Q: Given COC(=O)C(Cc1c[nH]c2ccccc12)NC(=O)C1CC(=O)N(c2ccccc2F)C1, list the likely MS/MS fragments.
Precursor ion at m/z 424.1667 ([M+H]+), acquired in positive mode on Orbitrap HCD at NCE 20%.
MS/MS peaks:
+++ (>30%) at m/z 364.1451 [C21H19FN3O2+] / 202.0861 [C12H12NO2+] / 130.0650 [C9H8N+] / 124.0556 [C7H7FN+] / 301.1181 [C16H17N2O4+] / 269.0919 [C15H13N2O3+].
++ (5-30%) at m/z 241.0970 [C14H13N2O2+] / 424.1662 [C23H23FN3O4+].
